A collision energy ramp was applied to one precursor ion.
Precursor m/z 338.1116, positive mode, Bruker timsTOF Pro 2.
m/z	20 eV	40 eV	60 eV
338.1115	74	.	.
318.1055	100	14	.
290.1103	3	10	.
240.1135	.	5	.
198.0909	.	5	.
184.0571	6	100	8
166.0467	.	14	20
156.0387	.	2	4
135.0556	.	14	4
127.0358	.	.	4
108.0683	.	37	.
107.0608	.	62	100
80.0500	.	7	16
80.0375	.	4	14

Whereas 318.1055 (C16H14F2N3O2+) is the most intense fragment under gentle conditions, 107.0608 (C6H7N2+) prevails under harsh ones.
Which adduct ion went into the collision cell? [M+H]+. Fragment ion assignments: 318.1055 C16H14F2N3O2+; 290.1103 C15H14F2N3O+; 184.0571 C9H8F2NO+; 166.0467 C9H6F2N+; 135.0556 C7H7N2O+; 108.0683 C6H8N2+; 107.0608 C6H7N2+; 80.0500 C5H6N+. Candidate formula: C16H14F3N3O2. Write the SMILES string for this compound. CC(C(=O)N1CCOc2ccc(C(F)(F)F)cc21)c1cncnc1.
